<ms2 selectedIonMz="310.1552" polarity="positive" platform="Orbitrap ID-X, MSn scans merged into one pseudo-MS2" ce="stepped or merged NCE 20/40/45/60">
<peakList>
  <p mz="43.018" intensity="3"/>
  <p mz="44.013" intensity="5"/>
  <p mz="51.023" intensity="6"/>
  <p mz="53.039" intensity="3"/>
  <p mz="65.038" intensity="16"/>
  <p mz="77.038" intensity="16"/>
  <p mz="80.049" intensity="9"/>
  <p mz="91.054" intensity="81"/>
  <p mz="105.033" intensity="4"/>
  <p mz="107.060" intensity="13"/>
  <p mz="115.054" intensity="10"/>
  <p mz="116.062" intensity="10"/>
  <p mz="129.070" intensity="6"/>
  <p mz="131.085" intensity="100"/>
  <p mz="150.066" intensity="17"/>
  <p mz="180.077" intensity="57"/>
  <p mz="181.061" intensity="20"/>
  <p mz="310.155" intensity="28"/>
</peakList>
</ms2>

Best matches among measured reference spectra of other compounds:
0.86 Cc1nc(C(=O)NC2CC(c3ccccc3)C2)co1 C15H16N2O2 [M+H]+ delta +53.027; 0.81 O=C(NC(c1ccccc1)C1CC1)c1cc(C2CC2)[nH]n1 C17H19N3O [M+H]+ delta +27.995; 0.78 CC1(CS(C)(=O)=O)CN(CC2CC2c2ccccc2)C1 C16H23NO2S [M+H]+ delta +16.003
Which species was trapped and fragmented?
[M+H]+
Neutral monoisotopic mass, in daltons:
309.1477
Formula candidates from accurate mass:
C18H19N3O2 (+0.6 ppm), C8H17F2N9O2 (+1.9 ppm), C13H22F3N3S (-2.4 ppm); 14 CHNOPSFCl formulas within 5 ppm
Best-fit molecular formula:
C18H19N3O2
State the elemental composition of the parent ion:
C18H20N3O2+
Assign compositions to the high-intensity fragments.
180.077 C8H10N3O2+, 131.085 C10H11+, 91.054 C7H7+
Structure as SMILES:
O=C(NC1CCCc2ccccc21)c1cc2c(nn1)CCOC2
